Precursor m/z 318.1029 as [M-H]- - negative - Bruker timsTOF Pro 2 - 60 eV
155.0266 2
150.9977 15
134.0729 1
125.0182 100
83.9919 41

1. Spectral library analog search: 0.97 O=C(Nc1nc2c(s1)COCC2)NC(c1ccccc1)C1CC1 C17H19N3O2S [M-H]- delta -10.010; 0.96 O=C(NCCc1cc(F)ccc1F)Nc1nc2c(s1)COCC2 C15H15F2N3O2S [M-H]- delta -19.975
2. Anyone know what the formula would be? C14H17N5O2S
3. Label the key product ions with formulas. 150.9977 C6H3N2OS-, 125.0182 C5H5N2S-, 83.9919 C3H2NS-
4. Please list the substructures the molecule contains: urea; pyrazole; thiazole
5. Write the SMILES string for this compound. O=C(Nc1nc2c(s1)COCC2)NC1CCc2[nH]ncc2C1
